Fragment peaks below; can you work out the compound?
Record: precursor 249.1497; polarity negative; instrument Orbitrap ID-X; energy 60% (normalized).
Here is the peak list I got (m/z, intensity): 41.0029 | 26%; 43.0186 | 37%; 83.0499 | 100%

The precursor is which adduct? [M-H]-. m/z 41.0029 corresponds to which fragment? C2HO-. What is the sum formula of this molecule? C15H22O3. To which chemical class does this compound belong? Prenol lipids / Sesquiterpenoids. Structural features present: carboxylic acid, alcohol. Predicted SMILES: C=C(C(=O)O)C1CC2=C(C)CCCC2(C)CC1O. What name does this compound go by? 2-[(2R,3S,4aR)-3-hydroxy-4a,8-dimethyl-2,3,4,5,6,7-hexahydro-1H-naphthalen-2-yl]prop-2-enoic acid.
